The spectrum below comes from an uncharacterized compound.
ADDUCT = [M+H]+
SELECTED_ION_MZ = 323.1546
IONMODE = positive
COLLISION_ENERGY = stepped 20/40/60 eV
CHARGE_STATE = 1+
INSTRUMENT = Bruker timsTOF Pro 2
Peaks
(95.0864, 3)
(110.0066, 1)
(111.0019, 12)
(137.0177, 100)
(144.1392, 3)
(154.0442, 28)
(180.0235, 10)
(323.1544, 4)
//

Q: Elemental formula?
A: C15H22N4O2S
Q: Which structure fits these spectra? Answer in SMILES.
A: COCCC1(CNC(=O)NCc2cn3ccsc3n2)CCC1
